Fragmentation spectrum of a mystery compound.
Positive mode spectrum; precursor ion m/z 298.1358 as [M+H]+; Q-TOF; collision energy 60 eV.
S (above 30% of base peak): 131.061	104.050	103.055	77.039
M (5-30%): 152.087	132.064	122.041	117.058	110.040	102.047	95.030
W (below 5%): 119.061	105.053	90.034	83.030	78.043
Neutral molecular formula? C17H16FN3O
Groups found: amide, benzene ring, pyrazole, aryl fluoride
Annotation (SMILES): CC(Cn1ncc2ccccc21)C(=O)Nc1ccccc1F
